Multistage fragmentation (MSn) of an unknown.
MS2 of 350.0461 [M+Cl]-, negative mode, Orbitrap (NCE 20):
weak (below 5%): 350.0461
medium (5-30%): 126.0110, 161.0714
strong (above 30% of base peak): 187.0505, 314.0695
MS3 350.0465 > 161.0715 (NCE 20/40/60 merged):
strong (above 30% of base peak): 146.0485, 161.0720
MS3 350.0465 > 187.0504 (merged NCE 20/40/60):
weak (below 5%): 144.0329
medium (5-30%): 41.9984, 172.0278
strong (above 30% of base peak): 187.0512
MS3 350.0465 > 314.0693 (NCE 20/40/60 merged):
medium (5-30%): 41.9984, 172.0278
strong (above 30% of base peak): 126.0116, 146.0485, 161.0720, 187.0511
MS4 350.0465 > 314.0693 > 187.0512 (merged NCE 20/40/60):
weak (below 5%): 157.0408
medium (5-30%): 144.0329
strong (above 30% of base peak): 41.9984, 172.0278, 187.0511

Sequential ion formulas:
C16H14Cl2N3O2- -(C7H5Cl2NO)-> C9H9N2O-
C16H14Cl2N3O2- -(C6H7Cl2N)-> C10H7N2O2-
C16H14Cl2N3O2- -(ClH)-> C16H13ClN3O2- -(C6H6ClN)-> C10H7N2O2-
Formula: C16H14ClN3O2
Smiles: CN1C(=O)Cc2cc(NC(=O)Nc3cccc(Cl)c3)ccc21
